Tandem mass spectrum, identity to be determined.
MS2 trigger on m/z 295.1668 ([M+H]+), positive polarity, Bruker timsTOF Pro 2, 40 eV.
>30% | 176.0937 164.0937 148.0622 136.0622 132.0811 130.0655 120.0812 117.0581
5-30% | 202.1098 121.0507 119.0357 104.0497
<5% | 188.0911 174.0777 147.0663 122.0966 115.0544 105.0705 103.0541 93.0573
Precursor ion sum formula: C16H19N6+
Peak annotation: 176.0937 C8H10N5+, 164.0937 C7H10N5+, 148.0622 C6H6N5+, 136.0622 C5H6N5+, 132.0811 C9H10N+
m/z 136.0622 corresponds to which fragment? C5H6N5+
Seeing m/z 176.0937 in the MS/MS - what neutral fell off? C8H9N
Any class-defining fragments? 136.0622 = protonated adenine
Formula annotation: C16H18N6
RDBE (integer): 11
Which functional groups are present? pyridine, imidazole, pyrimidine
SMILES: CCn1cnc2c(NCC3(c4ccncc4)CC3)ncnc21
